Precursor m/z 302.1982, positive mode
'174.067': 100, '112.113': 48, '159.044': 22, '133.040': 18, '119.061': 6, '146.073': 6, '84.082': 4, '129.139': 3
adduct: [M+H]+
formula: C16H23N5O
fragments: 174.067 C9H8N3O+; 159.044 C8H5N3O+; 146.073 C8H8N3+; 133.040 C7H5N2O+; 129.139 C7H17N2+; 119.061 C7H7N2+; 112.113 C7H14N+; 84.082 C5H10N+
diagnostic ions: 84.082 = tetrahydropyridinium (piperidine type)
groups: amide; tertiary amine; piperidine; pyrazole
smiles: CCN1CCCC(NC(=O)c2c[nH]cc2-c2cnn(C)c2)C1
instrument: Bruker timsTOF Pro 2
collision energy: 40 eV
ccs: 196.6
